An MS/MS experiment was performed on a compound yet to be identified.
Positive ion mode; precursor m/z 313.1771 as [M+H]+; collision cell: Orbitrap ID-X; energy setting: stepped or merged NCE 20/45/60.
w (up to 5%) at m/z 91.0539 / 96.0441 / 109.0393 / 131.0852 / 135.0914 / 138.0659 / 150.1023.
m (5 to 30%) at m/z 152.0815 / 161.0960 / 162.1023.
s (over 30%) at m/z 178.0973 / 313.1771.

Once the [M+H]+ adduct is accounted for, M = 313.1771 - 1.0073 = 312.1698 Da.
16 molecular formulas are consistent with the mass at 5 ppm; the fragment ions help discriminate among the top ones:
C16H20N6O -0.1 ppm, 100%
C8H22ClFN10 -1.0 ppm, 78%
C13H21FN6O2 -3.8 ppm, 100%
Coverage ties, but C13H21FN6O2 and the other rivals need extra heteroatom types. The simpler C16H20N6O is right (-0.1 ppm; RDBE 10).
Product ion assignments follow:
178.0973 C9H12N3O+, loss of C7H9N3
162.1023 C9H12N3+, loss of C7H9N3O
152.0815 C7H10N3O+, loss of C9H11N3
Rough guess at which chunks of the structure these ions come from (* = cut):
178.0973 *CCN(CC*)c1nccc(OC)n1
The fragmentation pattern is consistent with COc1ccnc(N2CCN(c3cc(C4CC4)ncn3)CC2)n1, formula C16H20N6O.
